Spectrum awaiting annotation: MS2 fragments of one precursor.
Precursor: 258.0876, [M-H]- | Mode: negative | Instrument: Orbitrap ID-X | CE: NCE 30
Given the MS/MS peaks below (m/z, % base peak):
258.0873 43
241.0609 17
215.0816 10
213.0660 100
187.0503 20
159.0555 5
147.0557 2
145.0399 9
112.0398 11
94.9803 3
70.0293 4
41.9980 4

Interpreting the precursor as [M-H]- gives M = 258.0876 + 1.0073, i.e. 259.0949 Da.
5 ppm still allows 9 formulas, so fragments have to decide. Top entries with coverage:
C7H14N7O2P +0.8 ppm, 24%
C8H13F4N3O2 +1.9 ppm, 10%
C13H13N3O3 -3.1 ppm, 98%
C13H13N3O3 was retained as the molecular formula: -3.1 ppm, RDBE 9, best fragment agreement.
Interpreting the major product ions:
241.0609 C13H9N2O3-, loss of ammonia (H3N)
215.0816 C12H11N2O2-, loss of isocyanic acid (CHNO)
213.0660 C12H9N2O2-, loss of formamide (or NH3 + CO) (CH3NO)
187.0503 C10H7N2O2-, loss of C3H5NO
159.0555 C9H7N2O-, loss of C4H5NO2
145.0399 C8H5N2O-, loss of C5H7NO2
112.0398 C5H6NO2-, loss of C8H6N2O
70.0293 C3H4NO-, loss of C10H8N2O2
41.9980 CNO-, loss of C12H12N2O2; cyanate
Annotated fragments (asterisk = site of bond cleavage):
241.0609 *c1cccc2c1CN(C1CCC(=O)NC1=O)C2=O
187.0503 *C(=O)C(*)N1Cc2c(N)cccc2C1=O
159.0555 *C(*)N1Cc2c(N)cccc2C1=O
145.0399 *N1Cc2c(N)cccc2C1=O
It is Lenalidomide, C13H13N3O3; SMILES string Nc1cccc2c1CN(C1CCC(=O)NC1=O)C2=O.
